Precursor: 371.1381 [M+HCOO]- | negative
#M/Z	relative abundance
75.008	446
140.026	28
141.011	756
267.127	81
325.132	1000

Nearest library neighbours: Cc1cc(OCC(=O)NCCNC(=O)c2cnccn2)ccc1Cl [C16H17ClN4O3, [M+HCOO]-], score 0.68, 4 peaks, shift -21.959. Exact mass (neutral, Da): 326.1397. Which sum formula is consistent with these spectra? C16H23ClN2O3. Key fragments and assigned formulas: 325.132 C16H22ClN2O3-, 267.127 C14H20ClN2O-, 141.011 C7H6ClO-. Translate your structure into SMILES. Cc1cc(OCC(=O)NCC2(O)CCN(C)CC2)ccc1Cl. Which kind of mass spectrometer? Bruker timsTOF Pro 2. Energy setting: stepped 20/40/60 eV. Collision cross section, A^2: 186.2.
